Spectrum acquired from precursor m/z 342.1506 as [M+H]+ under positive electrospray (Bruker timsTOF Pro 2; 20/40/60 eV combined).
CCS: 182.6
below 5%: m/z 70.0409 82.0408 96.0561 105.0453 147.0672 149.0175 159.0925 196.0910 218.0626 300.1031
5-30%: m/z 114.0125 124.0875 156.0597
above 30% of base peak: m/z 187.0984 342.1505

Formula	C16H19N7S
Smiles	C(Sc1nnc(-c2cccnc2)n1CC=C)c1ncnn1CCC
